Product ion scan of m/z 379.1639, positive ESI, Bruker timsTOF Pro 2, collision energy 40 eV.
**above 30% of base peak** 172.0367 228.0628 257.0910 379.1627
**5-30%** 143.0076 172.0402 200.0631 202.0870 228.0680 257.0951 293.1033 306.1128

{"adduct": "[M+Na]+", "formula": "C20H24N2O4", "smiles": "COc1ccccc1CCNC(=O)c1ccccc1OCC(=O)N(C)C"}
